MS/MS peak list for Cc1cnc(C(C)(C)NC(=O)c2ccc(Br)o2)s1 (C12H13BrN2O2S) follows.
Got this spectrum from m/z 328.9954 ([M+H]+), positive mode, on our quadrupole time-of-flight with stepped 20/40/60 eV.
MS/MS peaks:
73.0106:10 100.0216:4[C4H6NS+] 140.0532:100[C7H10NS+]
CCS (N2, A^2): 164.7
